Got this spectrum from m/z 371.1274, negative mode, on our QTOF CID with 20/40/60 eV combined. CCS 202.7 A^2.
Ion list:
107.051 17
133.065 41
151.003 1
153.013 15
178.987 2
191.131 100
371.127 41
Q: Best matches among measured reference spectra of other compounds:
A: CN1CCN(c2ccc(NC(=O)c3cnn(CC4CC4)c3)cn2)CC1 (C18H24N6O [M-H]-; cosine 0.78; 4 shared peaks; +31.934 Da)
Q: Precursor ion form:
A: [M-H]-
Q: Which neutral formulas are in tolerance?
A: C19H21ClN4O2 (-1.7 ppm), C19H26ClFO2S (+5.6 ppm), C11H21F5N2O6 (+7.3 ppm), C28H17F (+8.7 ppm); 106 CHNOPSFCl formulas within 10 ppm
Q: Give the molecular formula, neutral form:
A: C19H21ClN4O2
Q: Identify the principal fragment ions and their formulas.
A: 191.131 C10H15N4-, 153.013 C8H6ClO-, 107.051 C7H7O-
Q: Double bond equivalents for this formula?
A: 11
Q: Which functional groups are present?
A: amide; tertiary amine; benzene ring; pyridine; piperazine; aryl chloride
Q: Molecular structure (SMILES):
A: CN1CCN(c2ccc(NC(=O)C3Cc4cc(Cl)ccc4O3)cn2)CC1
